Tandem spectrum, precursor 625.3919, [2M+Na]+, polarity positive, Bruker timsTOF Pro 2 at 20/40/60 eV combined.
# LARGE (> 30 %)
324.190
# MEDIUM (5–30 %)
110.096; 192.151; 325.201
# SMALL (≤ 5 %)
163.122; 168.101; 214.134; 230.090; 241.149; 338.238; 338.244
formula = C15H23N7
smiles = Cc1cnn(CC2CCCCN2Cc2nnnn2C2CC2)c1
